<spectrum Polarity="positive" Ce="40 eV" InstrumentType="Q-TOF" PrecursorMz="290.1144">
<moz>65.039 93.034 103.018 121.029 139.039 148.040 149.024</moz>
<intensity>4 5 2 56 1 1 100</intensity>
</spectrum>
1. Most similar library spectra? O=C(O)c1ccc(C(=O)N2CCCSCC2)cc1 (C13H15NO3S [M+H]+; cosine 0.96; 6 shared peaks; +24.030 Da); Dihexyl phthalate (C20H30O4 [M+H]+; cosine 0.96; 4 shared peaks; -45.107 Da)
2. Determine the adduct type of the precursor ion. [M+H]+
3. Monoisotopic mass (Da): 289.1063
4. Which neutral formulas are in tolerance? C17H14F3N (-2.5 ppm), C14H15N3O4 (+3.0 ppm), C8H17F2N3O6 (-4.9 ppm), C10H21ClFNO5 (-7.3 ppm), C11H19N3O4S (-8.7 ppm); 33 CHNOPSFCl formulas within 10 ppm
5. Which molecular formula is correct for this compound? C14H15N3O4
6. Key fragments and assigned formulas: 149.024 C8H5O3+, 121.029 C7H5O2+, 93.034 C6H5O+
7. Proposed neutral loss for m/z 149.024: C6H11N3O
8. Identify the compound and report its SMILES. Cc1nc(C(CC)NC(=O)c2cccc(C(=O)O)c2)no1
